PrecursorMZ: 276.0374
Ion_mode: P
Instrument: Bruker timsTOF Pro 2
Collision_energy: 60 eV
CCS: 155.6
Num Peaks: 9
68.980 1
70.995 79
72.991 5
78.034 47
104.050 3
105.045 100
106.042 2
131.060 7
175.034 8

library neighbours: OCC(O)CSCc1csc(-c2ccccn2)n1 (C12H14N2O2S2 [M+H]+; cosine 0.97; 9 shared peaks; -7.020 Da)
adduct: [M+H]+
neutral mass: 275.0299
formula: C11H9N5S2
rdbe: 10
smiles: c1ccc(-c2nc(CNc3nncs3)cs2)nc1
